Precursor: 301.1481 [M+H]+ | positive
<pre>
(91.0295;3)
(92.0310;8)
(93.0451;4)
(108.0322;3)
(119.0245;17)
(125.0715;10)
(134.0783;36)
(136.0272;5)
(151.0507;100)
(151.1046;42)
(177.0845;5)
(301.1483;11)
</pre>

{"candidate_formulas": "C13H18F2N4O2 (+3.5 ppm), C11H24O9 (-4.0 ppm), C13H26F2OS2 (+5.0 ppm), C9H25N4O3PS (+7.7 ppm), C10H22F2N4O2S (-7.8 ppm); 30 CHNOPSFCl formulas within 10 ppm", "formula": "C13H18F2N4O2", "smiles": "COc1cc(NC(=O)NC2CCN(CC(F)F)C2)ccn1", "instrument": "Bruker timsTOF Pro 2", "collision_energy": "20/40/60 eV combined", "ccs": "171.9"}
